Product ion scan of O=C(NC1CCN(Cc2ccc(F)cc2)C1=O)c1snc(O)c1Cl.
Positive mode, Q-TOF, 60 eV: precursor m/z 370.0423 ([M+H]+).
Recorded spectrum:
83.029:10 90.941:2 109.045:100 161.942:7
